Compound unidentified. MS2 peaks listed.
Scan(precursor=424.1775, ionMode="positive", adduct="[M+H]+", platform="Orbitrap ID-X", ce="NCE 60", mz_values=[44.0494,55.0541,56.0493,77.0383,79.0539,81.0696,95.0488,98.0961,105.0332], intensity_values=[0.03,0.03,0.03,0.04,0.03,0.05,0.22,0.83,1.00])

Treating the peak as [M+H]+ leaves a neutral of 424.1775 - 1.0073 = 423.1702 Da.
Of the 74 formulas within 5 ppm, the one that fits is C22H22FN5O3 (-1.0 ppm, RDBE 14).
Identify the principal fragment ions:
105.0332 C7H5O+, loss of C15H18FN5O2; benzoyl
98.0961 C6H12N+, loss of C16H11FN4O3
95.0488 C6H7O+, loss of C16H16FN5O2
81.0696 C6H9+, loss of C16H14FN5O3
77.0383 C6H5+, loss of C16H18FN5O3; phenyl
Identified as NC(=O)c1cc(NC(=O)N2CCCCCC2c2noc(-c3ccccc3)n2)ccc1F (molecular formula C22H22FN5O3).
